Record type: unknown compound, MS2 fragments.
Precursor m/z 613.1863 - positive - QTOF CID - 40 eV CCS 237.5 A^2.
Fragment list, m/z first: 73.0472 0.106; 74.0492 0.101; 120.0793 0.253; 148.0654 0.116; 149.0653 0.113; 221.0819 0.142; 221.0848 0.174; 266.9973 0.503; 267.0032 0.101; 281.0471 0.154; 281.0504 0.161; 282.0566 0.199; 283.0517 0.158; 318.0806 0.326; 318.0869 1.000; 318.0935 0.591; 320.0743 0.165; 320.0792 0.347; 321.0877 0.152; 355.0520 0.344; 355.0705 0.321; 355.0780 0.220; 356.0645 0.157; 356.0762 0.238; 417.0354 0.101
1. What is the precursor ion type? [2M+Na]+
2. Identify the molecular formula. C15H18ClNO3
3. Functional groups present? carboxylic acid, amide, benzene ring, aryl chloride
4. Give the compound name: 1-[2-(4-chlorophenyl)acetamido]cyclohexane-1-carboxylic acid
5. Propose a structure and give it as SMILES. O=C(Cc1ccc(Cl)cc1)NC1(C(=O)O)CCCCC1
